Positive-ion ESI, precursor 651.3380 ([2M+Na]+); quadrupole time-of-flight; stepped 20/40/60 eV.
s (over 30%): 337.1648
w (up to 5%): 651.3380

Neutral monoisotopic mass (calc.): 314.1743. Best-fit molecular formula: C17H22N4O2.
